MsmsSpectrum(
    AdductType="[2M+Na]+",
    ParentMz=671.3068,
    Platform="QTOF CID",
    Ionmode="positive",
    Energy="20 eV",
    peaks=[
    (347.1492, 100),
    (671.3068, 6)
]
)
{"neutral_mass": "324.1586", "formula": "C18H20N4O2", "rdbe": "11"}
